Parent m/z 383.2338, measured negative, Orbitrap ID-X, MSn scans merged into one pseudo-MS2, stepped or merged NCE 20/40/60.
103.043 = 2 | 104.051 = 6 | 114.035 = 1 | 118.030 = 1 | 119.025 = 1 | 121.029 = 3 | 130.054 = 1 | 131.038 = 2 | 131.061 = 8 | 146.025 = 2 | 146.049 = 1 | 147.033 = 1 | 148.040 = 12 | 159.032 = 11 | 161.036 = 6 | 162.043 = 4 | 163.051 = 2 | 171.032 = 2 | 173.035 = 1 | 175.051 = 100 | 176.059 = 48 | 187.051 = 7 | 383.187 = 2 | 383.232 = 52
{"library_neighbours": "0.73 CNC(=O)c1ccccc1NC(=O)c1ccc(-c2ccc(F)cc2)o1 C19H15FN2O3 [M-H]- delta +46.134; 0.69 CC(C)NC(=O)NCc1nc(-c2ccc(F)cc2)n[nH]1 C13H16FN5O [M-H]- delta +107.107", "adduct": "[M-H]-", "candidate_formulas": "C23H32N2O3 (-0.6 ppm), C18H32F4N2O2 (+2.8 ppm), C18H35F3N2OS (-3.0 ppm); 21 CHNOPSFCl formulas within 5 ppm", "formula": "C23H32N2O3", "precursor_ion": "C23H31N2O3-", "fragments": "176.059 C9H8N2O2-, 175.051 C9H7N2O2-, 159.032 C9H5NO2-, 148.040 C8H6NO2-, 131.061 C8H7N2-", "class": "Isoindoles and derivatives / Isoindoles", "smiles": "CC1CCC2C(C)(C)C(O)CCC2(C)C12Cc1c(O)cc3c(c1O2)C(N)=NC3"}
